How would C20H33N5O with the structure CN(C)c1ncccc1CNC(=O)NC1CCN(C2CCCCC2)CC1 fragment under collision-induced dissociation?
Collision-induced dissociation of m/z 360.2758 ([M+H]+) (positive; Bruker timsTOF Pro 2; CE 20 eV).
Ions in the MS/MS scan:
209.1654; 100 [C12H21N2O+] | 360.2770; 32 [C20H34N5O+] | 178.0981; 10 [C9H12N3O+] | 152.1190; 8 [C8H14N3+] | 135.0925; 4 [C8H11N2+] | 183.1862; 2 [C11H23N2+]
